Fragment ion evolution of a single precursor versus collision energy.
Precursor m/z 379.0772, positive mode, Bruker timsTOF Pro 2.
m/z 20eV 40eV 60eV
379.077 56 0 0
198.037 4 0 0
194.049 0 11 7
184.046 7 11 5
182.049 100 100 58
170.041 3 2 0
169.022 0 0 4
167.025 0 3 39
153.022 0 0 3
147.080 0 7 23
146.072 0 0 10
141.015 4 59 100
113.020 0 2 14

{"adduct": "[M+H]+", "fragments": "141.015 C7H3F2O+; 113.020 C6H3F2+", "formula": "C17H13ClF2N4O2", "smiles": "Cn1c(NC(=O)CNC(=O)c2ccc(F)cc2F)nc2cc(Cl)ccc21"}
